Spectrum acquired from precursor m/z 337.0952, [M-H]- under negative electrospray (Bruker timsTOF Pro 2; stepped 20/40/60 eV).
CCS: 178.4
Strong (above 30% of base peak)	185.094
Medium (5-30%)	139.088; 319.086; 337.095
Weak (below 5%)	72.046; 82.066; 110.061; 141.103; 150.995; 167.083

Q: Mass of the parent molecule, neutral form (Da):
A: 338.1033
Q: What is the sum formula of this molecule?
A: C16H19ClN2O4
Q: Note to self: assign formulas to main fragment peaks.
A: 319.086 C16H16ClN2O3-; 185.094 C8H13N2O3-; 139.088 C7H11N2O-
Q: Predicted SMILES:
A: CNC(=O)C1CCC(C(=O)O)N(C(=O)Cc2cccc(Cl)c2)C1
Q: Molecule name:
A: (2S,5S)-1-[2-(3-chlorophenyl)acetyl]-5-(methylcarbamoyl)piperidine-2-carboxylic acid
